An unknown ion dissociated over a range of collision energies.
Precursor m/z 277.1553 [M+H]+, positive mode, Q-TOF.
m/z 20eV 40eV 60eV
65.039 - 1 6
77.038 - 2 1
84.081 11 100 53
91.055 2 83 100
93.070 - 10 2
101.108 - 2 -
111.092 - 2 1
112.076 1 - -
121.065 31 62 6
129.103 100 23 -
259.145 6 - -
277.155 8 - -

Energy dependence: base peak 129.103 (C6H13N2O+) at low CE -> 91.055 (C7H7+) at high CE.
Major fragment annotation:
129.103 C6H13N2O+, 121.065 C8H9O+, 93.070 C7H9+, 91.055 C7H7+, 84.081 C5H10N+
Assigned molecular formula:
C15H20N2O3
Molecular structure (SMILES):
COc1ccccc1CC(=O)NC1CCCCNC1=O
